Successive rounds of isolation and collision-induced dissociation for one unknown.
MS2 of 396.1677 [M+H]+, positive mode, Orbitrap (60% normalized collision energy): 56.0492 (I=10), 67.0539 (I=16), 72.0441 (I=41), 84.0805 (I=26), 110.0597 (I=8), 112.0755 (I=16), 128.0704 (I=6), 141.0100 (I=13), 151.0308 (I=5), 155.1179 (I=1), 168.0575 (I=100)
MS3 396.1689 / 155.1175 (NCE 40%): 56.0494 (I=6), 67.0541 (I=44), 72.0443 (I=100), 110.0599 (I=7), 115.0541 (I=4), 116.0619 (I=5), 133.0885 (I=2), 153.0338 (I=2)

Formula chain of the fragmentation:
C19H27ClN3O4+, minus C11H12ClNO3 gives C8H15N2O+
- Top-ranked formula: C19H26ClN3O4
- What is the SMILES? CCC(NC(=O)C1CCN(C(=O)N(C)C)CC1)(C(=O)O)c1ccc(Cl)cc1
